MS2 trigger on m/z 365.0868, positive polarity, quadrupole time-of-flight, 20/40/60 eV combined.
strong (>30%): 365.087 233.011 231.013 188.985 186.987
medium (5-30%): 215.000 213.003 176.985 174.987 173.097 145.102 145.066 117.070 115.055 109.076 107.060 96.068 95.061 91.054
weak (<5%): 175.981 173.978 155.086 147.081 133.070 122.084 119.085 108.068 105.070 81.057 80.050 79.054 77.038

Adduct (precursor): [M+H]+. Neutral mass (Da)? 364.0786. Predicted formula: C17H21BrN2O2. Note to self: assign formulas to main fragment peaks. 231.013 C8H12BrN2O+, 186.987 C6H8BrN2+, 117.070 C9H9+. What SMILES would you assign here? Cc1nn(CC(O)COc2ccc3c(c2)CCC3)c(C)c1Br. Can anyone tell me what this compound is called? 1-(4-bromo-3,5-dimethyl-1H-pyrazol-1-yl)-3-(2,3-dihydro-1H-inden-5-yloxy)propan-2-ol.
